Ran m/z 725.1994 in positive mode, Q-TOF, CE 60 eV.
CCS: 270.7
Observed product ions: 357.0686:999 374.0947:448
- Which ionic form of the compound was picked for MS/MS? [2M+Na]+
- Which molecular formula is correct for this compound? C19H17N3O2S
- What's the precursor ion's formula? C38H34N6NaO4S2+
